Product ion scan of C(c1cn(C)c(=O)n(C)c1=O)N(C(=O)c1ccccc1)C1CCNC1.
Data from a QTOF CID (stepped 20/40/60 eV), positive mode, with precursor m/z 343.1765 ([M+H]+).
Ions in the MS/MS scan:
- abundant (above 30% of base peak): 96.045 [C5H6NO+], 153.067 [C7H9N2O2+], 343.177 [C18H23N4O3+]
- less abundant (5-30%): 105.034 [C7H5O+]
- low abundance (below 5%): 77.039 [C6H5+], 189.103 [C11H13N2O+]
